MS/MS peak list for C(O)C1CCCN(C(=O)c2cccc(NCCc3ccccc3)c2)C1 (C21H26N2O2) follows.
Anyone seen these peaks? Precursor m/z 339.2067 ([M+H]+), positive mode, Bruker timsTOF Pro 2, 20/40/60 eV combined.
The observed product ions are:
large [above 30% of base peak]: 224.1077 170.0970 339.2075 105.0576
medium [5-30%]: 196.1125 104.0498 181.0889 180.0819
